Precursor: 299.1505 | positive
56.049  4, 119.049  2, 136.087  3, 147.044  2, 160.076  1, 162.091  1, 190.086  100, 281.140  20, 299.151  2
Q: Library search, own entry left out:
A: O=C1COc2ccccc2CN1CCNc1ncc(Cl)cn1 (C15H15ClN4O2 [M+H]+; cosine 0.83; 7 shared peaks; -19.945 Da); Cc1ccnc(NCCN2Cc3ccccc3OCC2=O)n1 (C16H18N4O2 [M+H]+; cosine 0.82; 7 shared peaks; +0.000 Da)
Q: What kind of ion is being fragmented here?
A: [M+H]+
Q: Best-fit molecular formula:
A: C16H18N4O2
Q: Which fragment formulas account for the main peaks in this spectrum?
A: 281.140 C16H17N4O+, 190.086 C11H12NO2+, 56.049 C3H6N+
Q: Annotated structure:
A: Cc1cnc(NCCN2Cc3ccccc3OCC2=O)nc1
Q: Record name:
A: 4-{2-[(5-methylpyrimidin-2-yl)amino]ethyl}-2,3,4,5-tetrahydro-1,4-benzoxazepin-3-one
Q: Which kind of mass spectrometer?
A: Orbitrap ID-X
Q: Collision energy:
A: 30% (normalized)
